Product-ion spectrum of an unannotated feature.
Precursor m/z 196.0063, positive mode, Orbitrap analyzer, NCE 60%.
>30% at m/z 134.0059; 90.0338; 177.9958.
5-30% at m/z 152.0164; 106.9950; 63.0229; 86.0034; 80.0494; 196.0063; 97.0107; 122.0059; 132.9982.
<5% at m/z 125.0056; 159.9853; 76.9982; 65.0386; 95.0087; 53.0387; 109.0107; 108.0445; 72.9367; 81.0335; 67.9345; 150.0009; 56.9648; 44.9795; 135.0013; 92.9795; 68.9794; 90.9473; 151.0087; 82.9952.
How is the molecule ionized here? [M+H]+. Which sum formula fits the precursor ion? C8H6NO3S+. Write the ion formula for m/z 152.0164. C7H6NOS+. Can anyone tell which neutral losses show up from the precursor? H2O (water) to 177.9958, H4O2 (two waters) to 159.9853, CO2 (carbon dioxide) to 152.0164. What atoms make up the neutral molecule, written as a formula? C8H5NO3S. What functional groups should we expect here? carboxylic acid; pyridine; thiophene. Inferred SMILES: O=C(O)c1cc2cc[nH]c(=O)c2s1.
